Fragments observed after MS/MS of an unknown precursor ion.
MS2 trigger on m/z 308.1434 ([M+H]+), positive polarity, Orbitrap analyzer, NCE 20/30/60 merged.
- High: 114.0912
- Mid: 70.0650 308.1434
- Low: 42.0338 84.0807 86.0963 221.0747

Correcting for [M+H]+, the parent compound comes out at 308.1434 - 1.0073 = 307.1361 Da.
Accurate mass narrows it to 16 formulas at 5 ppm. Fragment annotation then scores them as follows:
C15H21N3O2S +2.2 ppm, 100%
C10H16F3N7O -2.3 ppm, 100%
C14H23ClFNO3 +3.5 ppm, 100%
Product-ion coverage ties C15H21N3O2S with C10H16F3N7O; formula assigned as C15H21N3O2S (+2.2 ppm, RDBE 7).
Fragment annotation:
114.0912 C6H12NO+, loss of C9H10N2OS
84.0807 C5H10N+, loss of C10H12N2O2S
70.0650 C4H8N+, loss of C11H14N2O2S
42.0338 C2H4N+, loss of C13H18N2O2S
These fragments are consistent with Fabomotizole, C15H21N3O2S (CCOc1ccc2nc(SCCN3CCOCC3)[nH]c2c1).
What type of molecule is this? Benzimidazoles
